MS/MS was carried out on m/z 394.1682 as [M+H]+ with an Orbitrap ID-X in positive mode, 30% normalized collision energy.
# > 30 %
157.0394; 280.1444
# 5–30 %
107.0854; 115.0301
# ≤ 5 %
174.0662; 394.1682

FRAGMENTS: 280.1444 C17H18N3O+; 157.0394 C9H5N2O+; 107.0854 C8H11+
FORMULA: C21H20FN5O2
RDBE: 14
SMILES: O=C(c1ccc2nccnc2c1)N1CC2CCCC2(COc2ncc(F)cn2)C1
